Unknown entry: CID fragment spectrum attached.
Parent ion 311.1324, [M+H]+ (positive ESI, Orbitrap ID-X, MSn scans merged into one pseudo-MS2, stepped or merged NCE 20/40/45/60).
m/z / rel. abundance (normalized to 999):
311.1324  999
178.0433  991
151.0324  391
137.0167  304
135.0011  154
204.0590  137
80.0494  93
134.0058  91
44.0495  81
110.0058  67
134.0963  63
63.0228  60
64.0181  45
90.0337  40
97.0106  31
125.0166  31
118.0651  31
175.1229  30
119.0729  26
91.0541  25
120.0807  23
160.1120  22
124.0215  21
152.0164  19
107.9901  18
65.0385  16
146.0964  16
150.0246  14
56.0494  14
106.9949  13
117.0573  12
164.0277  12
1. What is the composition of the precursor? C17H19N4S+
2. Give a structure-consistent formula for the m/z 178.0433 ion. C8H8N3S+
3. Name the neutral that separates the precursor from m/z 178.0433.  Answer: C9H11N
4. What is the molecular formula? C17H18N4S
5. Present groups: aniline nitrogen; benzene ring; piperazine; thiophene; pyrimidine
6. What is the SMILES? Cc1cccc(N2CCN(c3ncnc4ccsc34)CC2)c1
